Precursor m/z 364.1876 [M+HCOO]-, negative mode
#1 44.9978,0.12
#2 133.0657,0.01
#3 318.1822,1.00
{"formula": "C17H25N3O3", "precursor_ion": "C18H26N3O5-", "groups": "amide; phenol; urea; benzene ring; piperidine", "smiles": "CC(=O)N1CCC(NC(=O)NC(C)Cc2ccc(O)cc2)CC1", "instrument": "Orbitrap ID-X", "collision_energy": "15% (normalized)"}
